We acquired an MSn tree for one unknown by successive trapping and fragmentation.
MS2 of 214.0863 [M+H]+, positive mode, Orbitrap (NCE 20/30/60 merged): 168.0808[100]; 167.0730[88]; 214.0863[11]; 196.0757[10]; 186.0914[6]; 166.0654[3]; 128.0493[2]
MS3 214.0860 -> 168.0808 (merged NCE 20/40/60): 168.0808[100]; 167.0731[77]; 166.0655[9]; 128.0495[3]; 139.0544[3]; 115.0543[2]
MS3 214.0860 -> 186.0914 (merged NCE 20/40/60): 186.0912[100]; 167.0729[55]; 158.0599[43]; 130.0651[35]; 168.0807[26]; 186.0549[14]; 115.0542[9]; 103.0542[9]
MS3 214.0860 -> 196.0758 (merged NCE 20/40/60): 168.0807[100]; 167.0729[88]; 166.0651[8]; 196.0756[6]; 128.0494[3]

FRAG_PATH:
C13H12NO2+ -(CH2O2)-> C12H10N+
C13H12NO2+ -(CO)-> C12H12NO+
C13H12NO2+ -(H2O)-> C13H10NO+
formula: C13H11NO2
smiles: O=C(O)c1nc2ccccc2cc1C1CC1
name: 3-Cyclopropylquinoline-2-carboxylic acid
